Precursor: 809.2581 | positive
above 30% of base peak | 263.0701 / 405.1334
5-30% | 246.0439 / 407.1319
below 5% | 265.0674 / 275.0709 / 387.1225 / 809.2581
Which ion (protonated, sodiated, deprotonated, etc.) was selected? [2M+H]+. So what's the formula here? C19H21ClN4O4. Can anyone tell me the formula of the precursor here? C38H43Cl2N8O8+. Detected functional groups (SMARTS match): carboxylic acid, amide, benzene ring, aryl chloride. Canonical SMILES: O=C(O)CC1(NC(=O)c2nc(C3CC3)n(-c3ccccc3Cl)n2)CCOCC1. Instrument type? Bruker timsTOF Pro 2. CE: 20/40/60 eV combined. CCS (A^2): 273.4.
